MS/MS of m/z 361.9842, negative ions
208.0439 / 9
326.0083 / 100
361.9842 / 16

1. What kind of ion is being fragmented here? [M+Cl]-
2. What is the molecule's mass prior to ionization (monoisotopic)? 327.0154
3. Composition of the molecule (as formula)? C14H14ClNO2S2
4. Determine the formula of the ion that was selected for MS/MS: C14H14Cl2NO2S2-
5. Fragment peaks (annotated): 326.0083 C14H13ClNO2S2-; 208.0439 C10H10NO2S-
6. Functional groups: amide; alcohol; thiophene; aryl chloride
7. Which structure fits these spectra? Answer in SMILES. O=C(NCC1(O)CCCc2sccc21)c1ccc(Cl)s1
8. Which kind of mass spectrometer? Orbitrap ID-X
9. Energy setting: NCE 20%
